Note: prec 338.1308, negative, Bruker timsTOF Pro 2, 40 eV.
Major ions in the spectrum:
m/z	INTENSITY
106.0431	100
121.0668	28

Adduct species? [M-H]-
What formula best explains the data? C19H18FN3O2
Which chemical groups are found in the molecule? amide, methoxy, benzene ring, imidazole, aryl fluoride
In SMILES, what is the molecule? COc1cccc(CC(=O)Nc2c(-c3ccc(F)cc3)ncn2C)c1
